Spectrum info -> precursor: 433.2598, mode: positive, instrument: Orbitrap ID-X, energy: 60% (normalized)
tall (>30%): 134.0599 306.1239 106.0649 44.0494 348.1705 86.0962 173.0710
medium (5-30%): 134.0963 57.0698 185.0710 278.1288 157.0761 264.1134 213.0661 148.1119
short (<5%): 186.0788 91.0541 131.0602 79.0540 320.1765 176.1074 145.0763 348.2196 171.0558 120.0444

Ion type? [M+H]+. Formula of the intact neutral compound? C26H32N4O2. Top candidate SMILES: CCCCN1CC(c2nc3ccccc3n2CC(=O)N(c2ccccc2)C(C)C)CC1=O.
